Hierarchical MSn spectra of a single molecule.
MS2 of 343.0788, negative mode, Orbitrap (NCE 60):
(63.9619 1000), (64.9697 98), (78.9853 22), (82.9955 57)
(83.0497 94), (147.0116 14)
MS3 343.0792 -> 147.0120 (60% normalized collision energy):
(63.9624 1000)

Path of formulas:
C14H19N2O4S2- -(C9H12N2OS)-> C5H7O3S-
adduct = [M-H]-
formula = C14H20N2O4S2
smiles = O=C(NCc1cccs1)N1CCOC2(CCS(=O)(=O)CC2)C1
